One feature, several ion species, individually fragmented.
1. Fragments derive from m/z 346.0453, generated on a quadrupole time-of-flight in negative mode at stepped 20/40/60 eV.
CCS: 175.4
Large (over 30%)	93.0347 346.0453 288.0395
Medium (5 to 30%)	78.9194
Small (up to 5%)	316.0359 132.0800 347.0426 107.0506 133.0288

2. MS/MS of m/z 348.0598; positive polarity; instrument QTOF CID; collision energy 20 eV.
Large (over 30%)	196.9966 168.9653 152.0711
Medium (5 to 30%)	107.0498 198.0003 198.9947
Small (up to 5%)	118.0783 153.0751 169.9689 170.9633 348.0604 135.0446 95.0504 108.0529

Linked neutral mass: 347.0526 from 346.0453 as [M-H]-; 347.0525 from 348.0598 as [M+H]+
Molecular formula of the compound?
C17H18BrNO2
MS2 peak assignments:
from the [M+H]+ precursor, 196.9966 C9H10Br+; 168.9653 C7H6Br+; 152.0711 C8H10NO2+; 118.0783 C9H10+; 107.0498 C7H7O+
Resolved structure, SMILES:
CCC(NC(=O)COc1ccccc1)c1ccc(Br)cc1
Proposed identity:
N-[1-(4-bromophenyl)propyl]-2-phenoxyacetamide
